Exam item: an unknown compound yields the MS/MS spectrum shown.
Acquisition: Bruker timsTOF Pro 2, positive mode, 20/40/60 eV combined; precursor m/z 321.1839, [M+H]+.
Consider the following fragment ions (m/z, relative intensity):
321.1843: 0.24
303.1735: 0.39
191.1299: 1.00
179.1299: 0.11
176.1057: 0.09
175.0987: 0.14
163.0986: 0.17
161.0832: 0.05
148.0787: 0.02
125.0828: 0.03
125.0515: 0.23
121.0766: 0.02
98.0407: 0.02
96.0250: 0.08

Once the [M+H]+ adduct is accounted for, M = 321.1839 - 1.0073 = 320.1766 Da.
26 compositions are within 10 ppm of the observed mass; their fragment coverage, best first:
C15H21FN6O +1.7 ppm, 99%
C14H28N2O4S -1.1 ppm, 94%
C15H29O5P +4.3 ppm, 93%
C17H24N2O4 +9.4 ppm, 85%
C16H29ClO4 +3.7 ppm, 84%
Under C15H21FN6O, m/z 98.0407 reads as C5H5FN+; under C14H28N2O4S it has no valid formula.
Going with C15H21FN6O here - most fragments fit it, +1.7 ppm off, RDBE 8.
Working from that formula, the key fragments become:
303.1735 C15H20FN6+, loss of water (H2O)
176.1057 C11H14NO+, loss of C4H8FN5
125.0515 C6H6FN2+, loss of C9H16N4O
96.0250 C5H3FN+, loss of C10H19N5O
Formula C15H21FN6O - structure CN(C)c1nnc(C2CC(O)C(CNc3ccc(F)cn3)C2)[nH]1.
